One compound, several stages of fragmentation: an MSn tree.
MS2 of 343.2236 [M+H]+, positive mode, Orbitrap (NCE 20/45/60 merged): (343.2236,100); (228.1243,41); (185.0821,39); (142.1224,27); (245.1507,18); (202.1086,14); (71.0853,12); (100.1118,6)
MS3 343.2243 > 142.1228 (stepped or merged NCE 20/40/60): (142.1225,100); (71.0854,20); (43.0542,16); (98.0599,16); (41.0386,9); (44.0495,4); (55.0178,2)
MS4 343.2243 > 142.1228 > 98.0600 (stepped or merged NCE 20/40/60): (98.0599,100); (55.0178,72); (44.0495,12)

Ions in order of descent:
C18H27N6O+ -(C10H11N5)-> C8H16NO+ -(C3H8)-> C5H8NO+
1. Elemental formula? C18H26N6O
2. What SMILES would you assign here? CCC(CC)C(=O)NCCNc1ccc(Nc2cccc(C)n2)nn1
